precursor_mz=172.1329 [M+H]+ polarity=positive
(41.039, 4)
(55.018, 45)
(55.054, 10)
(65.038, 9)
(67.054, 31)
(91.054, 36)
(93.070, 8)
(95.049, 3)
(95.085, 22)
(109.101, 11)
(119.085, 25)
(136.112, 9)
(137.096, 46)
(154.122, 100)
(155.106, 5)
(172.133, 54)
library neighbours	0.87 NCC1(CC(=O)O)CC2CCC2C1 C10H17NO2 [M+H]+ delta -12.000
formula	C9H17NO2
fragments	154.122 C9H16NO+, 137.096 C9H13O+, 119.085 C9H11+, 109.101 C8H13+, 95.085 C7H11+, 67.054 C5H7+, 55.054 C4H7+, 55.018 C3H3O+
class	Carboxylic acids and derivatives / Amino acids, peptides, and analogues
name	gabapentin
smiles	NCC1(CC(=O)O)CCCCC1
instrument	Orbitrap ID-X, MSn scans merged into one pseudo-MS2
collision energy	merged NCE 20/30/40/60
